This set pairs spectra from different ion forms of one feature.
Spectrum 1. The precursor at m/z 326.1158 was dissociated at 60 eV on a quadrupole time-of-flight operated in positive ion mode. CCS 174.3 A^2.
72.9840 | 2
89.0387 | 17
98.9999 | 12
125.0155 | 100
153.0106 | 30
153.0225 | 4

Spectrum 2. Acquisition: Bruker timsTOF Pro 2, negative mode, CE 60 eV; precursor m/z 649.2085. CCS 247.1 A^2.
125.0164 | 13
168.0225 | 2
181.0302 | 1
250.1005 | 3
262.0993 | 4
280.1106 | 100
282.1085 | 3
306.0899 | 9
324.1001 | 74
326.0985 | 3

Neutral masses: 325.1085 from 326.1158 as [M+H]+, 325.1079 from 649.2085 as [2M-H]-.
Q: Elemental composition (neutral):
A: C16H20ClNO4
Q: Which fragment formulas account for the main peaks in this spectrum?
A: from the [2M-H]- precursor, 324.1001 C16H19ClNO4-, 306.0899 C16H17ClNO3-, 280.1106 C15H19ClNO2-, 262.0993 C15H17ClNO-, 125.0164 C7H6Cl-
Q: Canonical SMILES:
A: Cc1cc(C(=O)NCC2(CC(=O)O)CCOCC2)ccc1Cl
